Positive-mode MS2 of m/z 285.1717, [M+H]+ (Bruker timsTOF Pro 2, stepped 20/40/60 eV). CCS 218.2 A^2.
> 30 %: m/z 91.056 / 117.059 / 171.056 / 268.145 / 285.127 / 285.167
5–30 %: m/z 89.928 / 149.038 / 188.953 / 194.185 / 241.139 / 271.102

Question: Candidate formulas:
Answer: C16H20N4O (+2.5 ppm), C16H28S2 (+4.2 ppm), C10H22F2N4O3 (-5.5 ppm), C11H26FN2O3P (-7.3 ppm), C13H26F2O2S (+8.0 ppm); 16 CHNOPSFCl formulas within 10 ppm
Question: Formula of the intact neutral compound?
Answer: C16H20N4O
Question: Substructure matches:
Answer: amide, primary amine, benzene ring, pyrazole
Question: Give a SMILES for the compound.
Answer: NCC1CCC(NC(=O)c2ccnn2-c2ccccc2)C1
Question: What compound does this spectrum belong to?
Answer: N-[3-(aminomethyl)cyclopentyl]-1-phenyl-1H-pyrazole-5-carboxamide
